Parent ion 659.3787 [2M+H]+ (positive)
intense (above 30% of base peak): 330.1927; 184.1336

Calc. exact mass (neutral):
329.1852
Determine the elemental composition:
C17H23N5O2
Calculated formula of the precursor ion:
C34H47N10O4+
Note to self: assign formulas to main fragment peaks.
330.1927 C17H24N5O2+, 184.1336 C10H18NO2+
2D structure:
COC(=O)C1CCC(NC(C)c2nnnn2-c2ccccc2)CC1
Instrument:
Bruker timsTOF Pro 2
Collision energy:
20 eV
Collision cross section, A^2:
248.8
